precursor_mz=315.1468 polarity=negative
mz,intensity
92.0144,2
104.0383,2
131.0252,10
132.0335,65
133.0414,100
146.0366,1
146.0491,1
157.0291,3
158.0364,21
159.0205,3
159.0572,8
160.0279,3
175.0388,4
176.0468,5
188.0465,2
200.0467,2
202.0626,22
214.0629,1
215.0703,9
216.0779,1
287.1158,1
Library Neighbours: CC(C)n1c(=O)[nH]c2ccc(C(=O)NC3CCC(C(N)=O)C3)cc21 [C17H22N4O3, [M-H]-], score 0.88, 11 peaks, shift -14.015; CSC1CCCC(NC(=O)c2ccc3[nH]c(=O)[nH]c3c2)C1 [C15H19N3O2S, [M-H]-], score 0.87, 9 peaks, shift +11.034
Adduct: [M-H]-
Candidate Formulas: C16H20N4O3 (+1.7 ppm), C15H25ClN2O3 (-4.1 ppm), C14H17FN8 (-6.2 ppm), C8H25ClN8OS (-6.3 ppm), C11H26F2N4S2 (-8.3 ppm); 36 CHNOPSFCl formulas within 10 ppm
Formula: C16H20N4O3
Precursor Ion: C16H19N4O3-
Fragments: 202.0626 C10H8N3O2-; 158.0364 C8H4N3O-; 133.0414 C7H5N2O-; 132.0335 C7H4N2O-; 131.0252 C7H3N2O-
Groups: amide, lactam, benzene ring, imidazole
Smiles: CCOc1nc2cc(C(=O)NC3CCC(=O)NC3C)ccc2[nH]1
Instrument: Bruker timsTOF Pro 2
Collision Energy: 60 eV
Ccs: 185.3
